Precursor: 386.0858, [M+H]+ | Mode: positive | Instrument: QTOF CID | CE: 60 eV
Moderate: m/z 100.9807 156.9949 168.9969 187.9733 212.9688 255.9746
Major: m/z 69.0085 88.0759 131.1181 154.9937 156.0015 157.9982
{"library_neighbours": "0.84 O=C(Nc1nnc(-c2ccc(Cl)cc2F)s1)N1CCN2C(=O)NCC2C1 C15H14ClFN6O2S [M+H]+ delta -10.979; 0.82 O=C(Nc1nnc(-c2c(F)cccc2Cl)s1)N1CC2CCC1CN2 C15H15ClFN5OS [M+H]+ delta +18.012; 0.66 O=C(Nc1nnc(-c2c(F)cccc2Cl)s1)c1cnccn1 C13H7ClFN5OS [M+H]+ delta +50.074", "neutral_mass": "385.0776", "formula": "C15H17ClFN5O2S", "smiles": "C(=O)(Nc1nnc(-c2c(F)cccc2Cl)s1)N1CCN(CCO)CC1", "name": "N-[5-(2-chloro-6-fluorophenyl)-1,3,4-thiadiazol-2-yl]-4-(2-hydroxyethyl)piperazine-1-carboxamide"}
